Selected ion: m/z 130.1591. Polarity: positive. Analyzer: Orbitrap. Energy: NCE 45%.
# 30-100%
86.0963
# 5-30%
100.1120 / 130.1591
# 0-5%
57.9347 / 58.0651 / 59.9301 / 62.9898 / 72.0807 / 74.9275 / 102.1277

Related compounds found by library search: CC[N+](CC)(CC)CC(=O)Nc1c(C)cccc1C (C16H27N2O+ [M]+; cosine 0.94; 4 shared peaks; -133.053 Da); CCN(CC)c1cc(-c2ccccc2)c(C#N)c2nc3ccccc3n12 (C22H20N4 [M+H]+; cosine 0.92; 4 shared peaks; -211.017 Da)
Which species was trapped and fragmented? [M]+
Formula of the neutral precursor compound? C8H20N+
Note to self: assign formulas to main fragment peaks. 100.1120 C6H14N+; 86.0963 C5H12N+
Metabolite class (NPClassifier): Fatty acids; Fatty acyls; Hydrocarbons
Which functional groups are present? quaternary ammonium
Write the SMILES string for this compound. CC[N+](CC)(CC)CC
So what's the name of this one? Tetraethylammonium
Which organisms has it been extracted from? Allium sativum
